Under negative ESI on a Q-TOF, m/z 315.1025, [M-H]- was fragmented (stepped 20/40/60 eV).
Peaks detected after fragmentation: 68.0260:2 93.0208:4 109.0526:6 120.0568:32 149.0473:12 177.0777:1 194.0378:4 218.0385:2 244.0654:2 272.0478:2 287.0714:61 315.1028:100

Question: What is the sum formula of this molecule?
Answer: C16H17ClN4O
Question: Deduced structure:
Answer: O=C(NC1(c2nnc[nH]2)CCC1)C1CC1c1cccc(Cl)c1
